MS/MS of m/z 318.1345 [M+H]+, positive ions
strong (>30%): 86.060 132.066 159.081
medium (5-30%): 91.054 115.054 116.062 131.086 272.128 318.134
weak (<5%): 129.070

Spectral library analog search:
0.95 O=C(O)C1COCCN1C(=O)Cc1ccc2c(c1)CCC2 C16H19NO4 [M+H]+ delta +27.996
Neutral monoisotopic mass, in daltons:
317.1263
Candidate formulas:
C17H19NO5 (+2.8 ppm), C15H24FNOS2 (-3.5 ppm), C15H21F2NO2S (+3.5 ppm); 40 CHNOPSFCl formulas within 10 ppm
What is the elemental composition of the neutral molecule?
C17H19NO5
Fragmentation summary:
159.081 C11H11O+, 132.066 C5H10NO3+, 86.060 C4H8NO+
Which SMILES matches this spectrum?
Cc1ccc2c(CC(=O)N3CCOCC3C(=O)O)coc2c1C
Which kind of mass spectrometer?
Bruker timsTOF Pro 2
CE:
20/40/60 eV combined
CCS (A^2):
175.4
